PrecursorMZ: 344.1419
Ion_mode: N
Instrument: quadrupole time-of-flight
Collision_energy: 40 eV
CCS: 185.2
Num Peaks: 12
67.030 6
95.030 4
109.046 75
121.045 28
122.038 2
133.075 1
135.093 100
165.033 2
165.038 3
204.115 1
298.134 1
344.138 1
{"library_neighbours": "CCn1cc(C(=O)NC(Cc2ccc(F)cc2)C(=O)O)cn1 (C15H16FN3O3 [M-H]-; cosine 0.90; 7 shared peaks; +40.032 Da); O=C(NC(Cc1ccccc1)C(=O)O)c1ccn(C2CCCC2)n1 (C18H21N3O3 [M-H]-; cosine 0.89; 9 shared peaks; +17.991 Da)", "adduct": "[M-H]-", "formula": "C18H20FN3O3", "fragments": "135.093 C8H11N2-; 121.045 C8H6F-; 109.046 C7H6F-", "smiles": "O=C(NC(Cc1ccc(F)cc1)C(=O)O)c1ccn(C2CCCC2)n1", "name": "2-[(1-cyclopentyl-1H-pyrazol-3-yl)formamido]-3-(4-fluorophenyl)propanoic acid"}
